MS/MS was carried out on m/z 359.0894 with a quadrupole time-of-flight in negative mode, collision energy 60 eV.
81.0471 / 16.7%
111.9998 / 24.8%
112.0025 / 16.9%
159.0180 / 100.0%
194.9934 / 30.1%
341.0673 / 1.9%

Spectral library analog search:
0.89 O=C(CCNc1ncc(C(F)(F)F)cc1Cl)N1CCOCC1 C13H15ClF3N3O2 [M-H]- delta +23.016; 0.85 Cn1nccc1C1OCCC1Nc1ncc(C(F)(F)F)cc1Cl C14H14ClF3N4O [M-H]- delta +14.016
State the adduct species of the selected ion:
[M-H]-
Top-ranked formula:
C15H16ClF3N4O
Determine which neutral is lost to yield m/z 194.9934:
C9H12N2O
RDB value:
8
Structural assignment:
n1(C)cc(C2OCCCC2Nc2ncc(C(F)(F)F)cc2Cl)cn1
